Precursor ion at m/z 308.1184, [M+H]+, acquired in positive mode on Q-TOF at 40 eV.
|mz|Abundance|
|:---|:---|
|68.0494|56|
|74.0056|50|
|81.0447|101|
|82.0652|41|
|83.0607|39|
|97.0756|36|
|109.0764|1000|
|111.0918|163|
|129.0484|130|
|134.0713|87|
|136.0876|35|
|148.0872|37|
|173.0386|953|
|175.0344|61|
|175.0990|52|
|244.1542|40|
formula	C13H17N5O2S
precursor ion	C13H18N5O2S+
fragments	173.0386 C6H9N2O2S+; 134.0713 C7H8N3+; 129.0484 C5H9N2S+; 111.0918 C6H11N2+; 109.0764 C6H9N2+; 97.0756 C5H9N2+; 83.0607 C4H7N2+; 81.0447 C4H5N2+
smiles	CCn1cc(S(=O)(=O)Nc2nccc(C3CC3)n2)nc1C
